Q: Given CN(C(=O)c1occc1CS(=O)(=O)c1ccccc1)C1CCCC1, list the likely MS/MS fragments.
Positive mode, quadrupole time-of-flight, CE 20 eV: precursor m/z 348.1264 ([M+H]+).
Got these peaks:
#;m/z;int;annotation
1;138.0555;314;C7H8NO2+
2;206.1183;317;C12H16NO2+
3;223.0432;116;C11H11O3S+
4;249.0219;79;C12H9O4S+
5;280.0645;999;C13H14NO4S+
6;348.1268;583;C18H22NO4S+
